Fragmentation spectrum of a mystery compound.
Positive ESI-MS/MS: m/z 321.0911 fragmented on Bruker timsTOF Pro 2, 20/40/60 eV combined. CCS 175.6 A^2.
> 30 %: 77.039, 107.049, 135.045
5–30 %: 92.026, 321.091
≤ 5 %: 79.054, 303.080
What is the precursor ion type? [M+H]+
Neutral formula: C15H16N2O4S
Annotation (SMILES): CCc1nc(NC(=O)c2cccc(OC)c2)sc1C(=O)OC
